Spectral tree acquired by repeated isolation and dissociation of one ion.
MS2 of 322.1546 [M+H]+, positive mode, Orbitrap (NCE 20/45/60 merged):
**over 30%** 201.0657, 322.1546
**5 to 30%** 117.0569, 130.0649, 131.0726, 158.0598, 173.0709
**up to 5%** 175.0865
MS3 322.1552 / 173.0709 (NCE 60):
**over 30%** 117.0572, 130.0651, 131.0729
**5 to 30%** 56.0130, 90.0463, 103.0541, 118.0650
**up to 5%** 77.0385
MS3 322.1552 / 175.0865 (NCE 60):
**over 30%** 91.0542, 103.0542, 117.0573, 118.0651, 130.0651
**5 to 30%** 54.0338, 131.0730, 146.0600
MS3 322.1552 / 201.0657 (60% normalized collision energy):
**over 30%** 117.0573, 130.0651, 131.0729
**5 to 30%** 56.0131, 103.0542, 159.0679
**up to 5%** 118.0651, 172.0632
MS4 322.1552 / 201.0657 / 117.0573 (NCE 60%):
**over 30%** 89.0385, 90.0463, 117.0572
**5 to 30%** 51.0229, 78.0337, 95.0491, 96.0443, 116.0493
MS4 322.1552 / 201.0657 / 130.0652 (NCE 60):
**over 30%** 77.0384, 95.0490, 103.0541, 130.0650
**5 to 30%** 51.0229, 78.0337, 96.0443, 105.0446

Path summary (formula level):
C19H20N3O2+, minus C9H11NO gives C10H9N2O+
C19H20N3O2+, minus C9H9NO gives C10H11N2O+
C19H20N3O2+, minus C8H11N gives C11H9N2O2+, minus C3H2NO2 gives C8H7N+
C19H20N3O2+, minus C8H11N gives C11H9N2O2+, minus C2HNO2 gives C9H8N+
Q: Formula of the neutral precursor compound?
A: C19H19N3O2
Q: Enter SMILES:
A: n1cc(CNC(=O)NCCc2ccccc2)ccc1-c1ccco1
